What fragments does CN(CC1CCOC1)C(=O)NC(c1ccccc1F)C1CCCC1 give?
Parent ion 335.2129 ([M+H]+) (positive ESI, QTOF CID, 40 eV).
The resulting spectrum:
    109.045 (100)
    116.107 (62)
    135.061 (16)
    83.049 (9)
    81.070 (6)
    177.108 (5)
    67.054 (4)
    123.061 (4)
    85.065 (3)
    83.029 (2)
    98.097 (2)
    159.114 (2)
Collision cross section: 179.3
